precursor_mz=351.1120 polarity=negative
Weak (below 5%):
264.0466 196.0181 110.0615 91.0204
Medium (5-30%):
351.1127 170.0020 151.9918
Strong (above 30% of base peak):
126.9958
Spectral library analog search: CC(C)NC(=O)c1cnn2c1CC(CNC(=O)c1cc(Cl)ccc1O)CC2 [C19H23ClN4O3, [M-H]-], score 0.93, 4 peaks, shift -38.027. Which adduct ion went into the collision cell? [M-H]-. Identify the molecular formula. C17H21ClN2O4. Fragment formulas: 170.0020 C7H5ClNO2-, 151.9918 C7H3ClNO-, 126.9958 C6H4ClO-, 110.0615 C6H8NO-. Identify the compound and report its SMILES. O=C(c1c(O)cccc1Cl)N1CCCC(C(=O)N2CCOCC2)C1. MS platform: Bruker timsTOF Pro 2. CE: 40 eV. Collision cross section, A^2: 177.2.
